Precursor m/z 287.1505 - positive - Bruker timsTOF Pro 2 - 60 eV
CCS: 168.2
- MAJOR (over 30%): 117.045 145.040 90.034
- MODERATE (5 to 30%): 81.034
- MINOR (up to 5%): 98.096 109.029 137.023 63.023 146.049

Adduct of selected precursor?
[M+H]+
Possible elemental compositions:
C15H18N4O2 (+0.9 ppm), C8H15FN10O (+6.3 ppm), C8H23FN6S2 (+7.9 ppm), C13H17F3N4 (+9.4 ppm), C11H24ClFN2O3 (-9.5 ppm); 24 CHNOPSFCl formulas within 10 ppm
Which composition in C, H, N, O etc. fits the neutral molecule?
C15H18N4O2
Key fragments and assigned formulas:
145.040 C8H5N2O+; 117.045 C7H5N2+; 98.096 C6H12N+; 81.034 C5H5O+
Structure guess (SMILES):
CC1CCN(C(=O)c2cc3cccnc3[nH]2)C(C(N)=O)C1
